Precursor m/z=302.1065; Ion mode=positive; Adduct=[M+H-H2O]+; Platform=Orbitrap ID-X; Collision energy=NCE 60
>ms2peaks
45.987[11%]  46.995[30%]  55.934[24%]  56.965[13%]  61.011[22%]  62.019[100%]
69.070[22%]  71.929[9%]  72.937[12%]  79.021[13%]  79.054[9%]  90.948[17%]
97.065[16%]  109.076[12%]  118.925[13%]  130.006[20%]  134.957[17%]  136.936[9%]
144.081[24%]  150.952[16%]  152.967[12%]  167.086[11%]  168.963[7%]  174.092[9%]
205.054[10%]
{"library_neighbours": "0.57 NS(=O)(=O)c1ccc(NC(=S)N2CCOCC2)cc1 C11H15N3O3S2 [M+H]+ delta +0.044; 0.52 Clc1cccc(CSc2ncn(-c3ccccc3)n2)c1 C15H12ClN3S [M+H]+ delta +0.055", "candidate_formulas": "C9H18ClN9S (+1.1 ppm), C8H20Cl2FN7O (+2.3 ppm), C16H18ClN3O2 (+3.2 ppm), C11H23F2NO3S2 (+3.3 ppm); 24 CHNOPSFCl formulas within 5 ppm", "formula": "C16H18ClN3O2", "fragments": "205.054 C11H10ClN2+, 144.081 C10H10N+, 109.076 C6H9N2+, 97.065 C6H9O+, 69.070 C5H9+", "smiles": "O=C(CC1(n2cccc2)CCOCC1)Nc1ccc(Cl)cn1"}
